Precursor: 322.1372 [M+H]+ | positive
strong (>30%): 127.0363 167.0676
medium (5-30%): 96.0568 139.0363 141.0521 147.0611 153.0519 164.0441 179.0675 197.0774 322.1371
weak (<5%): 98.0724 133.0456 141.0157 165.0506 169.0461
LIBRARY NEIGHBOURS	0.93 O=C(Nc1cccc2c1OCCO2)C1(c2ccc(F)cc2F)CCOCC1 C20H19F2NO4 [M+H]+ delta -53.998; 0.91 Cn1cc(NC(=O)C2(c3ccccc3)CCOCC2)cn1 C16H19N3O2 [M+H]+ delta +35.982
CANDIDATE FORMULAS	C16H17F2N3O2 (+3.2 ppm), C21H20ClN (+4.7 ppm), C11H17F6N3O (+7.3 ppm), C14H25FNO2PS (-8.8 ppm); 40 CHNOPSFCl formulas within 10 ppm
FORMULA	C16H17F2N3O2
FRAGMENTS	197.0774 C11H11F2O+, 179.0675 C11H9F2+, 167.0676 C10H9F2+, 165.0506 C10H7F2+, 153.0519 C9H7F2+, 141.0521 C8H7F2+, 139.0363 C8H5F2+, 127.0363 C7H5F2+
SMILES	Cn1cc(NC(=O)C2(c3ccc(F)cc3F)CCOCC2)cn1
NAME	4-(2,4-difluorophenyl)-N-(1-methyl-1H-pyrazol-4-yl)oxane-4-carboxamide
INSTRUMENT	Bruker timsTOF Pro 2
COLLISION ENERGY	40 eV
CCS	179.7
